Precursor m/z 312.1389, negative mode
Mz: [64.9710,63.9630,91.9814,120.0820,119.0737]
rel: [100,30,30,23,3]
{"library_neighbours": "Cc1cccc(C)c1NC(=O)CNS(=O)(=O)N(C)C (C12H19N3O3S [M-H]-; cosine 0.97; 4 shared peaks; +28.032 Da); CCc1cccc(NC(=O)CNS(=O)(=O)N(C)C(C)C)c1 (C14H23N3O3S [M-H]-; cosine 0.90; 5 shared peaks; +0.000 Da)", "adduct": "[M-H]-", "neutral_mass": "313.1460", "formula": "C14H23N3O3S", "precursor_ion": "C14H22N3O3S-", "fragments": "91.9814 CH2NO2S-, 64.9710 HO2S-, 63.9630 O2S-", "smiles": "CCc1cccc(NC(=O)CNS(=O)(=O)N(CC)CC)c1", "name": "2-[(diethylsulfamoyl)amino]-N-(3-ethylphenyl)acetamide", "instrument": "Bruker timsTOF Pro 2", "collision_energy": "40 eV", "ccs": "179.8"}
